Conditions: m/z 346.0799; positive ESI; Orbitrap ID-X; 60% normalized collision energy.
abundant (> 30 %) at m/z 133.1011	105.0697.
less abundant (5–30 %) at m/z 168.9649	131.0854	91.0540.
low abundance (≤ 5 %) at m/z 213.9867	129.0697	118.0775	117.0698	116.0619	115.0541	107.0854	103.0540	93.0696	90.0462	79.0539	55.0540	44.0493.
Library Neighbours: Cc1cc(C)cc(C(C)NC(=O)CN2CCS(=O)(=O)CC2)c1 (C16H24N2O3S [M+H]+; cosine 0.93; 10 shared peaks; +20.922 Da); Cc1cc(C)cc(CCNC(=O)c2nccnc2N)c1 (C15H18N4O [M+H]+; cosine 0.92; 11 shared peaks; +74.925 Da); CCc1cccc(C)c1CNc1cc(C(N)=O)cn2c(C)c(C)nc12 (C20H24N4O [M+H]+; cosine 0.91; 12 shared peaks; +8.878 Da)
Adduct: [M+H]+
Formula: C18H20BrNO
Rdbe: 9
Groups: amide; benzene ring; aryl bromide
Smiles: Cc1ccc(C)c(C(C)NC(=O)Cc2ccc(Br)cc2)c1
Name: 2-(4-bromophenyl)-N-[1-(2,5-dimethylphenyl)ethyl]acetamide
